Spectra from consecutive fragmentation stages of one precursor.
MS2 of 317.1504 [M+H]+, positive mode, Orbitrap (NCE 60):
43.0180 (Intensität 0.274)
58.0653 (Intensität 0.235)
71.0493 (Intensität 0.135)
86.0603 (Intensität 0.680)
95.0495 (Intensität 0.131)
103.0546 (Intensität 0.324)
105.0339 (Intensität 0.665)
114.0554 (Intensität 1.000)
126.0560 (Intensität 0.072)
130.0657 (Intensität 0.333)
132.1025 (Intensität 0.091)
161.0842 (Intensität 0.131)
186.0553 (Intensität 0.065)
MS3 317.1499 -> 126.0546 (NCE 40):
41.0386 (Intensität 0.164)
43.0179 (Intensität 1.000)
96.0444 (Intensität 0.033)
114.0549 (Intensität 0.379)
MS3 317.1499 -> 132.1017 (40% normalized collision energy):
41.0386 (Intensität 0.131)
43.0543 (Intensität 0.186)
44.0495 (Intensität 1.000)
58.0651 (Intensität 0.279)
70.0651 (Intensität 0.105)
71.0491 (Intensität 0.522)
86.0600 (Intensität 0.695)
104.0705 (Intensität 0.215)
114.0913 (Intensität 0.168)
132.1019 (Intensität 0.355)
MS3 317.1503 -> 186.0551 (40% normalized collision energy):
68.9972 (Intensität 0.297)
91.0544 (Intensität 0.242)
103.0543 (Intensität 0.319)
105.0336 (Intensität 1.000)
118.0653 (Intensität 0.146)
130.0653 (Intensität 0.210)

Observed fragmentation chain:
C17H21N2O4+ -(C11H13NO2)-> C6H8NO2+
C17H21N2O4+ -(C11H7NO2)-> C6H14NO2+
C17H21N2O4+ -(C6H13NO2)-> C11H8NO2+
Question: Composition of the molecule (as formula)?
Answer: C17H20N2O4
Question: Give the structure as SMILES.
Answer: O=C(Cc1cc(-c2ccccc2)on1)N1CCOCC1CCO
